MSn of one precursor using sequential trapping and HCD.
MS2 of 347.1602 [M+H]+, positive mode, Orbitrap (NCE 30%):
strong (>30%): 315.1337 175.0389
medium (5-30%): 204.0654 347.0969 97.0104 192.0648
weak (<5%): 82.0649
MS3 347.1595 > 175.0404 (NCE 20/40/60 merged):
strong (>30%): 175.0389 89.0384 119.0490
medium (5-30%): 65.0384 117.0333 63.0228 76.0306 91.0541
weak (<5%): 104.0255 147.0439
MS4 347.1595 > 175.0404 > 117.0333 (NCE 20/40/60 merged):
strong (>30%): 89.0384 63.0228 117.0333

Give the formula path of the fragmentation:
C18H23N2O5+ -(C5H18NO5)-> C13H5N+
FORMULA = C18H22N2O5
SMILES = COC(=O)N1CCC(CNC(=O)c2cc3cccc(OC)c3o2)CC1
